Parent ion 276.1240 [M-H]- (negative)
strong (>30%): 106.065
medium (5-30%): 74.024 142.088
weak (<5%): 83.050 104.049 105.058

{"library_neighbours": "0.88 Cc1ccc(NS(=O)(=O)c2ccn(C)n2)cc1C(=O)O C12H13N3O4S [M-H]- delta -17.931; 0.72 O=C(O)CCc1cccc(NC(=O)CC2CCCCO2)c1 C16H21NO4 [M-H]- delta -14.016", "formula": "C15H19NO4", "smiles": "Cc1ccc(NC(=O)COC2CCCC2)cc1C(=O)O", "instrument": "Bruker timsTOF Pro 2", "collision_energy": "40 eV", "ccs": "191.6"}
